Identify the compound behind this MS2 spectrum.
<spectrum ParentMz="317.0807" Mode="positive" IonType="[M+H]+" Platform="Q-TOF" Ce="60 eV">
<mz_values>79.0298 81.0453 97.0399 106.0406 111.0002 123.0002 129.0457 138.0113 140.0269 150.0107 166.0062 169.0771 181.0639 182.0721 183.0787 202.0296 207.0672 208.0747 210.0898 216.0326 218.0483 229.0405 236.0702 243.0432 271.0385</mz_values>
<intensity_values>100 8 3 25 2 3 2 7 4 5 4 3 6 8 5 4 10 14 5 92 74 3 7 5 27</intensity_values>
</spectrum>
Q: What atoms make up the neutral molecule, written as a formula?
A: C15H13ClN4O2
Q: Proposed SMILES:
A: CCOC(=O)Nc1c(-c2ccc(Cl)cc2)nc2ncccn12
Q: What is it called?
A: ethyl N-[2-(4-chlorophenyl)imidazo[1,2-a]pyrimidin-3-yl]carbamate
